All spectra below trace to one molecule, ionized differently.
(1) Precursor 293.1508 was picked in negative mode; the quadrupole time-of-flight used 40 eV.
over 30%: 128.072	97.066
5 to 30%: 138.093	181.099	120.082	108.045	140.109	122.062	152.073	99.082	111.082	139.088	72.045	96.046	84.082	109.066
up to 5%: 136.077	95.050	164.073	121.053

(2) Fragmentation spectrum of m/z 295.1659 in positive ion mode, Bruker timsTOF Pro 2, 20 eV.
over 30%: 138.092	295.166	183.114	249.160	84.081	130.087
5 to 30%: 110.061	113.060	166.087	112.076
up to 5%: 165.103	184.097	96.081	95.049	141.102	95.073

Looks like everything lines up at 294.1581 from 293.1508 as [M-H]-, 294.1586 from 295.1659 as [M+H]+ neutral.
FORMULA	C15H22N2O4
FRAGMENTS	from the [M+H]+ precursor, 249.160 C14H21N2O2+; 183.114 C9H15N2O2+; 138.092 C8H12NO+; 130.087 C6H12NO2+; 84.081 C5H10N+
SMILES	Cc1noc(C)c1CC(C)C(=O)NC(C)(C(=O)O)C1CC1
